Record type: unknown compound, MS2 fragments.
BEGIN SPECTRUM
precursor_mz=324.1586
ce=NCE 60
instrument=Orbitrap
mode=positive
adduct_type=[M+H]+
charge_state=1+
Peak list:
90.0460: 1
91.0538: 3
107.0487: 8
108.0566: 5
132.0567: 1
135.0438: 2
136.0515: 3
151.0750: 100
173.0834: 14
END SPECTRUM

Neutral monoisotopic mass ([M+H]+): 324.1586 - 1.0073 = 323.1513 Da
Even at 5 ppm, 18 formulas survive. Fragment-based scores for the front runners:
C15H22ClN5O +0.1 ppm, 100%
C14H22N5O2P +0.7 ppm, 100%
C13H18FN7O2 +2.2 ppm, 100%
C20H21NO3 -2.5 ppm, 100%
Result: C20H21NO3 (-2.5 ppm, RDBE 11). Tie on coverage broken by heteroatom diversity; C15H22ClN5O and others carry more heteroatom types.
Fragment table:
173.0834 C11H11NO+, loss of C9H11O2
151.0750 C9H11O2+, loss of C11H11NO
108.0566 C7H8O+, loss of C13H14NO2
107.0487 C7H7O+, loss of C13H15NO2; hydroxybenzyl
91.0538 C7H7+, loss of C13H15NO3; benzyl/tropylium
Annotation: COc1ccc(CCc2cc(=O)c3ccccc3n2C)cc1OC, C20H21NO3
